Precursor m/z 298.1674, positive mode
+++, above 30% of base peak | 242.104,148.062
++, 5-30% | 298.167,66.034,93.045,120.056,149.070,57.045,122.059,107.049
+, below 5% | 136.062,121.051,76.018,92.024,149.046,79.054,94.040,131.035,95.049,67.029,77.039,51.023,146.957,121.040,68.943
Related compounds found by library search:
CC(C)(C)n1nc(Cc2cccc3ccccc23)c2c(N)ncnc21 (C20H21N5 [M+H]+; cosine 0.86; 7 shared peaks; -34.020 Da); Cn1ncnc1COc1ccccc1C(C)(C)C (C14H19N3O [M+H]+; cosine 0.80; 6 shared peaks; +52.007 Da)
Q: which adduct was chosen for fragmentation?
[M+H]+
Neutral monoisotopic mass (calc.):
297.1590
Which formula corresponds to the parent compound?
C16H19N5O
Product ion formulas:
242.104 C12H12N5O+; 149.070 C6H7N5+; 148.062 C6H6N5+
Suggested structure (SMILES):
CC(C)(C)n1nc(Cc2ccccc2O)c2c(N)ncnc21
Identity:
2OH-BNPP1
Instrument:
Orbitrap ID-X, MSn scans merged into one pseudo-MS2
Energy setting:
stepped or merged NCE 20/30/40/60
